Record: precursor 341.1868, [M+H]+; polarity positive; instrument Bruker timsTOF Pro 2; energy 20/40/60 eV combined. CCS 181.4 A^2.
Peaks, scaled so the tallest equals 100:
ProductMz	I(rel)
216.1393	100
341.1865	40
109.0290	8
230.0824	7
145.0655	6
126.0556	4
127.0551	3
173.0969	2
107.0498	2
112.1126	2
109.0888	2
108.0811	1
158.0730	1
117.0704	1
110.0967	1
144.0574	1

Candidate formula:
C20H24N2O3
Which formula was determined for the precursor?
C20H25N2O3+
Key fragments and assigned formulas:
230.0824 C13H12NO3+, 216.1393 C14H18NO+, 109.0290 C6H5O2+
Top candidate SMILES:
Cc1ccc(C(=O)NC2CC3(CCN(C)CC3)Oc3ccccc32)o1
